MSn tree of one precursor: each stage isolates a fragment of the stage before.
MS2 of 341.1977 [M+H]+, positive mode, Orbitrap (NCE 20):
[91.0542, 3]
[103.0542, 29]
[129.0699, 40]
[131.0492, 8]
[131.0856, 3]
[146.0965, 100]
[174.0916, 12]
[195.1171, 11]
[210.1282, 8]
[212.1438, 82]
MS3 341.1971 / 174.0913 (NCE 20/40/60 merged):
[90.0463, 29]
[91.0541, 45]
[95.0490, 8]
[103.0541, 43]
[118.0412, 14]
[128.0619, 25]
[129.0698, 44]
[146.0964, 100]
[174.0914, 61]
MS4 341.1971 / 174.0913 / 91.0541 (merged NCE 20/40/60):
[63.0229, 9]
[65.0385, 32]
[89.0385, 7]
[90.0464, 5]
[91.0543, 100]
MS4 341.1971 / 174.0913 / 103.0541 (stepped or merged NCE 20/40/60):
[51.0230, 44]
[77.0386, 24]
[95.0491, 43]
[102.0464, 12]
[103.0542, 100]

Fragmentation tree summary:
C19H25N4O2+, minus C8H13N3O gives C11H12NO+, minus C4H5NO gives C7H7+
C19H25N4O2+, minus C8H13N3O gives C11H12NO+, minus C3H5NO gives C8H7+
{"formula": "C19H24N4O2", "smiles": "C1CCCC(O)(c2cn(C(C(=O)NC3CC3)c3ccccc3)nn2)C1"}
